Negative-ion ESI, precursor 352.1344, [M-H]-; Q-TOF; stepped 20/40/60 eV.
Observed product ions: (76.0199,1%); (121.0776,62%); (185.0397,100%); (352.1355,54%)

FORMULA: C16H23N3O4S
PRECURSOR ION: C16H22N3O4S-
FRAGMENTS: 121.0776 C7H9N2-
SMILES: CN(C)c1ccc(S(=O)(=O)N2C(C(=O)O)CC3CCCCC32)cn1
